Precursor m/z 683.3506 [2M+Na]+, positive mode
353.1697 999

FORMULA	C16H22N6O2
PRECURSOR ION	C32H44N12NaO4+
FRAGMENTS	353.1697 C16H22N6NaO2+
INSTRUMENT	Bruker timsTOF Pro 2
COLLISION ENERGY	20 eV
CCS	243.6
